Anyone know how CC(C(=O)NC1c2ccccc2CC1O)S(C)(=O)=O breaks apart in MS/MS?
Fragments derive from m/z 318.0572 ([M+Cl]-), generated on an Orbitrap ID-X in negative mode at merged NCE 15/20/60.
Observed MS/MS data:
+++, over 30% | 282.080 [C13H16NO4S-]
++, 5 to 30% | 41.998 [CNO-]; 63.962 [O2S-]; 78.985 [CH3O2S-]; 107.017 [C3H7O2S-]; 146.061 [C9H8NO-]; 174.055 [C10H8NO2-]; 318.056
